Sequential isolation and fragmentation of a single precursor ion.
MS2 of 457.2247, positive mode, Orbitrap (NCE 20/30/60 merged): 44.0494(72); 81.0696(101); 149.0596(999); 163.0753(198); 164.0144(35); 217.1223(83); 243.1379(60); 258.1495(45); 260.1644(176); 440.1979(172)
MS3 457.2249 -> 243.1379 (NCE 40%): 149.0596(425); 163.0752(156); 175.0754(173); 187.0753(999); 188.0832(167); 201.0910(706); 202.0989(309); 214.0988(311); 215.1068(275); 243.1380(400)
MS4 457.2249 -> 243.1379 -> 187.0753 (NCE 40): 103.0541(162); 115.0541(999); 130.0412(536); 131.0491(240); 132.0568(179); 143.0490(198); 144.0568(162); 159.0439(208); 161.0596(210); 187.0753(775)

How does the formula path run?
C24H30FN4O4+ -(C8H11FN4O2)-> C16H19O2+ -(C4H8)-> C12H11O2+
Precursor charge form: [M+NH4]+. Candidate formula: C24H26FN3O4. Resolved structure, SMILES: CC1c2cc3c(cc2C2(CCCC2)CN1C(=O)Nc1ccc(F)c(C(N)=O)c1)OCCO3.
